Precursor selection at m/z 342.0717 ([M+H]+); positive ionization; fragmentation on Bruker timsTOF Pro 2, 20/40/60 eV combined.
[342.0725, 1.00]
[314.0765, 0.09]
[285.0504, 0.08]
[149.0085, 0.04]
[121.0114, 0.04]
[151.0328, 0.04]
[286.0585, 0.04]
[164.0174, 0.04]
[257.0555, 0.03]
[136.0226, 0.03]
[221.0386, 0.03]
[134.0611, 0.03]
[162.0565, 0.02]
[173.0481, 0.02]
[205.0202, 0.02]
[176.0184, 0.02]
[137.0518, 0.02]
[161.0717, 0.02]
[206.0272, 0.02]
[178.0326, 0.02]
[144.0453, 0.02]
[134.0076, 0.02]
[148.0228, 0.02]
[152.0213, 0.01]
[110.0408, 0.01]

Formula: C17H12FN3O2S
Rdbe: 13
Smiles: O=C1COc2ccc(-c3csc(Nc4ccc(F)cc4)n3)cc2N1
